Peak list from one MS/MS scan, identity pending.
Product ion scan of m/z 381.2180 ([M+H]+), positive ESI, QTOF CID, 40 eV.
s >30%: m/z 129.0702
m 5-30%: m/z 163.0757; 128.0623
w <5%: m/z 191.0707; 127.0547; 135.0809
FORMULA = C23H28N2O3
GROUPS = amide; methoxy; tertiary amine; benzene ring
SMILES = COc1ccc2c(c1)CC(C(=O)NCC1(N(C)C)Cc3ccccc3C1)CO2
